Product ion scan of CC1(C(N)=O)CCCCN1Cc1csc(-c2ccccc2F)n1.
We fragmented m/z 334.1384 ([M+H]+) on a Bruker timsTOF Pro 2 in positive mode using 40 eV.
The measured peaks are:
**HIGH** 192.0282 [C10H7FNS+]
**MID** 289.1172 [C16H18FN2S+]; 70.9955; 122.0404
**LOW** 96.0814 [C6H10N+]
CCS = 176.2
